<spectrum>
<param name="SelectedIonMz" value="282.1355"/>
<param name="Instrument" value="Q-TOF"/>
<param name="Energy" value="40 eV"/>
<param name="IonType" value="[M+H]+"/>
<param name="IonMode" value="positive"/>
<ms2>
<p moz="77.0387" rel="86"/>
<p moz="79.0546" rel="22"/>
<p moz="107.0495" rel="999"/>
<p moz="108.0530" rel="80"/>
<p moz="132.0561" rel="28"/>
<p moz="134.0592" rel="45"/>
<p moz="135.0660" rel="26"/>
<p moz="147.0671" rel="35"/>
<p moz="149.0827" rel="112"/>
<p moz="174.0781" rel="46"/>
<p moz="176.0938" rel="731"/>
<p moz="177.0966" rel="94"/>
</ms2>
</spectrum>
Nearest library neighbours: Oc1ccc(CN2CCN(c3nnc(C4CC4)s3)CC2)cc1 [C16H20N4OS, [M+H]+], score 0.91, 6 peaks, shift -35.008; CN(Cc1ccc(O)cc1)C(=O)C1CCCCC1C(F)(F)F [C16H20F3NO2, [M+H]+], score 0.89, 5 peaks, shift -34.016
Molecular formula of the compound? C15H15N5O
Assign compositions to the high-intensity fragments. 176.0938 C8H10N5+; 107.0495 C7H7O+; 77.0387 C6H5+
Elucidated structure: CN(Cc1ccc(O)cc1)c1ncnc2nc(N)ccc12
